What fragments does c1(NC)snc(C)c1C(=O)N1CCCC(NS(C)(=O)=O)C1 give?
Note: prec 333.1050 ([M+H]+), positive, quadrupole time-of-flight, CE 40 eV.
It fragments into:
strong (>30%): 155.028 [C6H7N2OS+]
medium (5-30%): 179.085 [C6H15N2O2S+] 128.017 [C5H6NOS+] 127.087 [C6H11N2O+] 114.001 [C4H4NOS+] 84.081 [C5H10N+]
weak (<5%): 86.006 [C3H4NS+] 82.029 [C4H4NO+]
CCS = 166.2
